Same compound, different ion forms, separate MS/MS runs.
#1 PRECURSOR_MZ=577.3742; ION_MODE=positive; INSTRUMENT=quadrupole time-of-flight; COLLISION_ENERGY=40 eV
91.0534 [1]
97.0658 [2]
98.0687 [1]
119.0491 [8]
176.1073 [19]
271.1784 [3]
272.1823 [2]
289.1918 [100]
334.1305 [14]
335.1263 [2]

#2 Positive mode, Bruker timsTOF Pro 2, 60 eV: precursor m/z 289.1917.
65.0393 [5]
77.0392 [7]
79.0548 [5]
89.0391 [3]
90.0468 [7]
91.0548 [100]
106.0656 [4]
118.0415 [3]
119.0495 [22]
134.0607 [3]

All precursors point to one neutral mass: 288.1835 from 577.3742 as [2M+H]+; 288.1844 from 289.1917 as [M+H]+.
Formula: C17H24N2O2
Fragments: from the [M+H]+ precursor, 119.0495 C8H7O+, 91.0548 C7H7+, 90.0468 C7H6+, 77.0392 C6H5+, 65.0393 C5H5+
Smiles: CCCNC(=O)c1cccc(CNC2CC3CCC2O3)c1
Name: 3-[({7-oxabicyclo[2.2.1]heptan-2-yl}amino)methyl]-N-propylbenzamide
